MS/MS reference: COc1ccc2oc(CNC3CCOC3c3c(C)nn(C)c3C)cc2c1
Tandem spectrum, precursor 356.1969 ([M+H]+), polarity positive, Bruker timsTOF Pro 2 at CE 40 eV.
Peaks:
111.0922 [0.07] = C6H11N2+; 118.0420 [0.03]; 123.0923 [0.16] = C7H11N2+; 139.0872 [0.10] = C7H11N2O+; 146.0368 [0.04]; 149.0607 [0.03] = C9H9O2+; 161.0602 [1.00] = C10H9O2+; 175.0762 [0.04] = C11H11O2+; 255.1135 [0.03]; 356.1962 [0.04] = C20H26N3O3+
CCS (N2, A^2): 175.3
